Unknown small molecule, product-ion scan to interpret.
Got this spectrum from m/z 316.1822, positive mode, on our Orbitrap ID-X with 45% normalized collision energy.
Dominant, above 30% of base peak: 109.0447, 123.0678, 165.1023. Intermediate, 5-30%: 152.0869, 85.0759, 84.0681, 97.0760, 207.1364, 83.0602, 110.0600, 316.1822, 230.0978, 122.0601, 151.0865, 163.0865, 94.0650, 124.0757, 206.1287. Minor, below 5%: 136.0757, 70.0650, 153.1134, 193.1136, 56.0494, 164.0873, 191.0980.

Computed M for [M+H]+: 316.1822 - 1.0073 = 315.1749
Elemental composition C18H22FN3O (+0.7 ppm, RDBE 9), picked from 10 formulas within 5 ppm.
Proposed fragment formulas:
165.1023 C9H13N2O+, loss of C9H10FN
152.0869 C9H11FN+, loss of C9H12N2O
123.0678 C7H9NO+, loss of C11H14FN2
109.0447 C7H6F+, loss of C11H17N3O; fluorobenzyl
85.0759 C4H9N2+, loss of C14H14FNO
Cleavage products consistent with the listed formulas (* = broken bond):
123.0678 *Cc1ccn(C)c(=O)c1
109.0447 *Cc1cccc(F)c1
85.0759 *N1CCN(*)CC1
Structure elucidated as Cn1ccc(CN2CCN(Cc3cccc(F)c3)CC2)cc1=O; its formula is C18H22FN3O.
